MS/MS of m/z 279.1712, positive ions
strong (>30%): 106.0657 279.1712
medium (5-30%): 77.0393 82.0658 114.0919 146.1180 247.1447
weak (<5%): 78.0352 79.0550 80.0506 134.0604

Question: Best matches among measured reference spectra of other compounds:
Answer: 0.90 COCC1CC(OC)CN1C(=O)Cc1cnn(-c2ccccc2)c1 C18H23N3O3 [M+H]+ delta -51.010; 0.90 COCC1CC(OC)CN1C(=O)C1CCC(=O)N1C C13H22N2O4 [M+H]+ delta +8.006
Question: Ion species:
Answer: [M+H]+
Question: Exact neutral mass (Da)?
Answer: 278.1630
Question: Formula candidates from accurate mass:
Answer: C13H27O4P (-2.8 ppm), C15H22N2O3 (+3.2 ppm), C15H25ClF2 (+9.5 ppm); 14 CHNOPSFCl formulas within 10 ppm
Question: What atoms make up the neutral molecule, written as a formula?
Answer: C15H22N2O3
Question: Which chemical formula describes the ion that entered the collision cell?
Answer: C15H23N2O3+
Question: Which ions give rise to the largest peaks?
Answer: 247.1447 C14H19N2O2+, 146.1180 C7H16NO2+, 114.0919 C6H12NO+, 106.0657 C7H8N+, 82.0658 C5H8N+, 80.0506 C5H6N+, 78.0352 C5H4N+, 77.0393 C6H5+
Question: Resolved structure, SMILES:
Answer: COCC1CC(OC)CN1C(=O)CCc1ccncc1
Question: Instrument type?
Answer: Bruker timsTOF Pro 2
Question: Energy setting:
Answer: 20/40/60 eV combined
